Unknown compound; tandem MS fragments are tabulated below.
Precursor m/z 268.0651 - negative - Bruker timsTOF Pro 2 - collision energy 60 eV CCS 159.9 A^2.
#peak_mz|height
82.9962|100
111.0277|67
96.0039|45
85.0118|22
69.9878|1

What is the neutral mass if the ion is [M-H]-? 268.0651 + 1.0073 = 269.0724 Da.
Mass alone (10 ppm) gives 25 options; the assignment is C12H15NO4S, error +0.7 ppm, RDBE 6.
Sub-formulas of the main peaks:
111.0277 C6H7S-, loss of C6H7NO4
96.0039 C5H4S-, loss of C7H10NO4
85.0118 C4H5S-, loss of C8H9NO4
82.9962 C4H3S-, loss of C8H11NO4
Substructure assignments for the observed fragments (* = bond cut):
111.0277 *c1sccc1CC
96.0039 *Cc1ccsc1*
85.0118 *c1ccsc1*
82.9962 *c1ccsc1*
Compound: CCc1ccsc1C(=O)N1CCOCC1C(=O)O; Formula: C12H15NO4S
